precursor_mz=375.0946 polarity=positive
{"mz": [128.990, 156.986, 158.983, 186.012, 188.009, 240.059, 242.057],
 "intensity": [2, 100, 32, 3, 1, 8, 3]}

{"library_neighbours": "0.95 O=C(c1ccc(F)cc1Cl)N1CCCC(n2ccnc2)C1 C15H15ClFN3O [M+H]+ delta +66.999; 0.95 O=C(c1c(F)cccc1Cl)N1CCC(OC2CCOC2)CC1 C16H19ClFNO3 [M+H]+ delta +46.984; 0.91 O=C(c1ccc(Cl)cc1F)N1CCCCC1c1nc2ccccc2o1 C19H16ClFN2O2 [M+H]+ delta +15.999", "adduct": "[M+H]+", "candidate_formulas": "C16H20ClFN2O3S (+1.6 ppm), C16H23ClN2O2S2 (-4.3 ppm), C16H15ClN6O3 (-5.6 ppm), C13H18N4O7S (-6.1 ppm), C13H22Cl2F2N4S (-9.9 ppm); 157 CHNOPSFCl formulas within 10 ppm", "formula": "C16H20ClFN2O3S", "fragments": "240.059 C12H12ClFNO+; 186.012 C8H6ClFNO+", "rdbe": "7", "groups": "amide; sulfone; tertiary amine; benzene ring; piperidine; aryl fluoride; aryl chloride", "smiles": "O=C(c1ccc(F)cc1Cl)N1CCC(N2CCS(=O)(=O)CC2)CC1", "name": "4-[1-(2-chloro-4-fluorobenzoyl)piperidin-4-yl]-1lambda6-thiomorpholine-1,1-dione", "instrument": "Bruker timsTOF Pro 2", "collision_energy": "40 eV", "ccs": "178.5"}
